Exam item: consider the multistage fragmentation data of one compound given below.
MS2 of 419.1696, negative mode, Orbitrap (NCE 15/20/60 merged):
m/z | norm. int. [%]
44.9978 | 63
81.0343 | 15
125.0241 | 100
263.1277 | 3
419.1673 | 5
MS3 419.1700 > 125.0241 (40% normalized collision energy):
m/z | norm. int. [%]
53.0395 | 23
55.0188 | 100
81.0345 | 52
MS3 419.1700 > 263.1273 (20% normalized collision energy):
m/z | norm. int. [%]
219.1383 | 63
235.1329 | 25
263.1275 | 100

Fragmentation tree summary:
C22H27O8- -(C16H22O5)-> C6H5O3-
C22H27O8- -(C7H8O4)-> C15H19O4-
1. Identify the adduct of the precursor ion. [M+HCOO]-
2. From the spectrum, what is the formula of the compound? C21H26O6
3. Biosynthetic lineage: Terpenoids > Sesquiterpenoids
4. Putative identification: Ustusolate e
5. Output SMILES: CC1(C)CCCC2(C)C1C(OC(=O)C=CC=CC=O)C=C1COC(=O)C12O
